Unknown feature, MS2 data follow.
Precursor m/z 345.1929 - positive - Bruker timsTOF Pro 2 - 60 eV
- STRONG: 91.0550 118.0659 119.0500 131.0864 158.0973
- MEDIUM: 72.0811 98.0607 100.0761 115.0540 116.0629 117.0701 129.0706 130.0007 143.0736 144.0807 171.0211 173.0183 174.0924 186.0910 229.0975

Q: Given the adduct [M+H]+, what is the neutral mass? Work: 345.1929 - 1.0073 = 344.1856 Da.
Entry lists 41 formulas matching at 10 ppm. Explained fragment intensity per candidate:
C18H24N4O3 +2.3 ppm, 92%
C12H25N8O2P +5.3 ppm, 92%
C13H22F2N8O -8.3 ppm, 93%
Candidate C18H24N4O3 preferred (+2.3 ppm, RDBE 9); candidates such as C13H22F2N8O achieve the same coverage only with more heteroatom kinds.
Explained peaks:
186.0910 C12H12NO+, loss of C6H13N3O2
174.0924 C11H12NO+, loss of C7H13N3O2
158.0973 C11H12N+, loss of C7H13N3O3
143.0736 C10H9N+, loss of C8H16N3O3
118.0659 C8H8N+, loss of C10H17N3O3
100.0761 C5H10NO+, loss of C13H15N3O2
98.0607 C5H8NO+, loss of C13H17N3O2
91.0550 C7H7+, loss of C11H18N4O3
72.0811 C4H10N+, loss of C14H15N3O3
Observed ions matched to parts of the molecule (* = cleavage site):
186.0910 *CCc1coc(-c2ccc(C)cc2)n1
174.0924 *Cc1coc(-c2ccc(C)cc2)n1
100.0761 *CC(C)(C)C(N)=O
98.0607 *CC(C)(C)C(N)=O
Answer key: 2,2-dimethyl-3-[({2-[2-(4-methylphenyl)-1,3-oxazol-4-yl]ethyl}carbamoyl)amino]propanamide (C18H24N4O3); SMILES Cc1ccc(-c2nc(CCNC(=O)NCC(C)(C)C(N)=O)co2)cc1
